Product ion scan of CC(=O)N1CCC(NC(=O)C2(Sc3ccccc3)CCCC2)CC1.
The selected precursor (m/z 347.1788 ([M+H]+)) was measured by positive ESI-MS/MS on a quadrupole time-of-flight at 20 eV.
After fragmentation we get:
large (30-100%): 177.0738 347.1799
medium (5-30%): 143.1188 237.1609
small (0-5%): 95.0499 126.0925
CCS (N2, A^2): 179.4
